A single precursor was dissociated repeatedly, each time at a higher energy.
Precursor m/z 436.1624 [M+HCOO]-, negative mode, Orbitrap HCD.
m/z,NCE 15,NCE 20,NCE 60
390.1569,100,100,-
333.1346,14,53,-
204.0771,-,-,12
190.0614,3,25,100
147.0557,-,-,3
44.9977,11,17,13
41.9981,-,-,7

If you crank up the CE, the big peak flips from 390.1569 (C21H20N5O3-) to 190.0614 (C9H8N3O2-).
Which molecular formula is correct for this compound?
C21H21N5O3
Inferred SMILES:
Cc1cc(C(=O)NCCc2c[nH]c3ccccc23)c2c(=O)n(C)c(=O)n(C)c2n1
Name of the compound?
N-[2-(1H-INDOL-3-YL)ETHYL]-1,3,7-TRIMETHYL-2,4-DIOXO-1H,2H,3H,4H-PYRIDO[2,3-D]PYRIMIDINE-5-CARBOXAMIDE
